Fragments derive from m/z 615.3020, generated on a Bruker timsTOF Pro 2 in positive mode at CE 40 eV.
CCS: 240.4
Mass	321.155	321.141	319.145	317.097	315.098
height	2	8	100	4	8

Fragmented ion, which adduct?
[2M+Na]+
Provide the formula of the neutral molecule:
C15H24N2O2S
